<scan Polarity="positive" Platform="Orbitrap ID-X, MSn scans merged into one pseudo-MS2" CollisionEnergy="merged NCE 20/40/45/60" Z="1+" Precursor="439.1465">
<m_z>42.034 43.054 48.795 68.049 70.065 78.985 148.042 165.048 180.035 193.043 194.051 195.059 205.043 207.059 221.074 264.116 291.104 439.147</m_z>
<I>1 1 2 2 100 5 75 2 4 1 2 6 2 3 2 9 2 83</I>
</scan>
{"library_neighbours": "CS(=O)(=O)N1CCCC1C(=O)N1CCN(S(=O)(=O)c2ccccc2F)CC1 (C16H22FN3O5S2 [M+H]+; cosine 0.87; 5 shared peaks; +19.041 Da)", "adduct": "[M+H]+", "formula": "C19H26N4O4S2", "fragments": "264.116 C13H18N3OS+, 195.059 C9H11N2OS+, 180.035 C8H8N2OS+, 148.042 C5H10NO2S+, 78.985 CH3O2S+, 70.065 C4H8N+", "groups": "amide, methoxy, sulfonamide, benzene ring, piperazine, pyrrolidine, thiazole", "smiles": "COc1ccc(C)c2sc(N3CCN(C(=O)C4CCCN4S(C)(=O)=O)CC3)nc12"}
